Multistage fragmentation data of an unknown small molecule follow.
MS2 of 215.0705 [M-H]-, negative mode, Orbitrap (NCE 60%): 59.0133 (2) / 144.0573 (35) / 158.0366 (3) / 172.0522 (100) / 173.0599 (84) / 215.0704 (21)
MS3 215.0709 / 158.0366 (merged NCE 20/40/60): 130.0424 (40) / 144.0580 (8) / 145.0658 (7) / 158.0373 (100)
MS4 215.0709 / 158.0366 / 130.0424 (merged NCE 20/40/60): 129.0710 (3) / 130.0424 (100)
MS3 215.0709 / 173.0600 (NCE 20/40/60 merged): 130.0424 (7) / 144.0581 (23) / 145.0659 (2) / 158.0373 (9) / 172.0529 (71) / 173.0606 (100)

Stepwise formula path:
C13H11O3-, minus C3H5O gives C10H6O2-, minus CO gives C9H6O-
C13H11O3-, minus C2H2O gives C11H9O2-
Question: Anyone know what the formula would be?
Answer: C13H12O3
Question: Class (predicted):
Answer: Naphthalenes
Question: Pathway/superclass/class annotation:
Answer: Polyketides; Naphthalenes
Question: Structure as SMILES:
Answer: CC(=O)c1c(C)cc2cccc(O)c2c1O
Question: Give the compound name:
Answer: Nepodin
Question: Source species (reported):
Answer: Rumex japonicus, Stypandra glauca, Rumex nepalensis, Dianella revoluta, among others
